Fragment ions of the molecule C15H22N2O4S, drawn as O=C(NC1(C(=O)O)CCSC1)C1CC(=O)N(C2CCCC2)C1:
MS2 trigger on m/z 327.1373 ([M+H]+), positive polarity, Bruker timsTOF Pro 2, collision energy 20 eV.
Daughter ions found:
major (>30%): 327.1382 [C15H23N2O4S+]. moderate (5-30%): 259.0754 [C10H15N2O4S+] 213.0701 [C9H13N2O2S+] 98.0973 [C6H12N+] 281.1327 [C14H21N2O2S+] 198.1137. minor (<5%): 148.0437 [C5H10NO2S+] 102.0383 [C4H8NS+] 241.0648 [C10H13N2O3S+] 180.1025 [C10H14NO2+] 152.1075 [C9H14NO+] 84.0453 [C4H6NO+].
